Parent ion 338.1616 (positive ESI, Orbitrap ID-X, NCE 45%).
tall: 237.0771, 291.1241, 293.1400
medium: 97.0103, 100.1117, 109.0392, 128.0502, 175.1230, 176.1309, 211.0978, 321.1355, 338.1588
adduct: [M+H]+
formula: C18H19N5O2
smiles: NC1(C(=O)Nc2ccc3nc(-c4ccccn4)[nH]c3c2)CCOCC1
